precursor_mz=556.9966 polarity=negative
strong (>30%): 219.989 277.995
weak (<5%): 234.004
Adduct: [2M-H]-
Neutral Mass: 279.0024
Formula: C12H9NO3S2
Instrument: Bruker timsTOF Pro 2
Collision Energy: stepped 20/40/60 eV
Ccs: 211.2
